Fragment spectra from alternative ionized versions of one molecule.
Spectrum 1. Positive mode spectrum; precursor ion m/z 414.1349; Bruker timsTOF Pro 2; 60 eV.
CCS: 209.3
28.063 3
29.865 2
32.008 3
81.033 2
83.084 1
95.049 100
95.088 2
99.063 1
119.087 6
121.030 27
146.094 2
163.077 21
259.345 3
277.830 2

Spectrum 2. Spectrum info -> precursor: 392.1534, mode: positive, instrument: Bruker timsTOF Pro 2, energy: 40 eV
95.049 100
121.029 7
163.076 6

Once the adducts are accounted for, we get 391.1457 from 414.1349 as [M+Na]+; 391.1461 from 392.1534 as [M+H]+.
1. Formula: C20H25NO5S
2. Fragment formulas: from the [M+H]+ precursor, 163.076 C10H11O2+; 121.029 C7H5O2+; 95.049 C6H7O+
3. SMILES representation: CCCOc1ccc(C(=O)N(Cc2ccc(C)o2)C2CCS(=O)(=O)C2)cc1
4. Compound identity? N-(1,1-dioxo-1lambda6-thiolan-3-yl)-N-[(5-methylfuran-2-yl)methyl]-4-propoxybenzamide
